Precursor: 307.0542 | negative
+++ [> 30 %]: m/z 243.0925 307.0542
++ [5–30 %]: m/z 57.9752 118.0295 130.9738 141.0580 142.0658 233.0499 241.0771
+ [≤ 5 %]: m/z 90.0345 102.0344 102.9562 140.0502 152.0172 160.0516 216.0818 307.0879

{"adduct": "[M-H]-", "neutral_mass": "308.0619", "formula": "C17H12N2O2S", "groups": "aniline nitrogen; nitrile; sulfonamide; benzene ring", "smiles": "N#Cc1ccc(S(=O)(=O)Nc2cccc3ccccc23)cc1", "name": "4-cyano-N-(1-naphthyl)benzenesulfonamide", "instrument": "Orbitrap ID-X", "collision_energy": "merged NCE 20/45/60"}
